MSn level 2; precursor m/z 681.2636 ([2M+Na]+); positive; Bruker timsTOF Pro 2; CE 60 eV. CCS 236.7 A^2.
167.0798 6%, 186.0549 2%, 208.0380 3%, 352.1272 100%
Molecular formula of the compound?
C17H19N3O4
Looking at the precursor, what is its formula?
C34H38N6NaO8+
Give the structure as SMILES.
C1C(OC)CC(C(N)=O)N1C(=O)Cn1ccc2ccccc2c1=O
Can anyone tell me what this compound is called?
(2S,4S)-4-methoxy-1-[2-(1-oxo-1,2-dihydroisoquinolin-2-yl)acetyl]pyrrolidine-2-carboxamide
